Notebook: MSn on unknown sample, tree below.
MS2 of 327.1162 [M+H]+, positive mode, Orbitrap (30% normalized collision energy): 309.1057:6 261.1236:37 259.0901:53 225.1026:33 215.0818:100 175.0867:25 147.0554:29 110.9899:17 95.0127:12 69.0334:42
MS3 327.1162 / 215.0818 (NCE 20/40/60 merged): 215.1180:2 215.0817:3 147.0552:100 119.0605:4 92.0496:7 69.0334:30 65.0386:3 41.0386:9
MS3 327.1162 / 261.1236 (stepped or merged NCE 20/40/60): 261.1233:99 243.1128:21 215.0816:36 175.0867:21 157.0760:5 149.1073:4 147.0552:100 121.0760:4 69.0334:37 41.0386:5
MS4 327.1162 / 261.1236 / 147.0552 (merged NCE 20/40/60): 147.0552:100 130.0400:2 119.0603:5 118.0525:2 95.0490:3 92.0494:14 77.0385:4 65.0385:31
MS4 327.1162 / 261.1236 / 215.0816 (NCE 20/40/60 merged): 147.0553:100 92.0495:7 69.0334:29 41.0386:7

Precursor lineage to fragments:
C18H19N2O2S+, minus C6H8S gives C12H11N2O2+
Molecular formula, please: C18H18N2O2S
Structure, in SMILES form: O=C(Nc1ccc2c(c1)N(C(=O)c1cccs1)CCC2)C1CC1
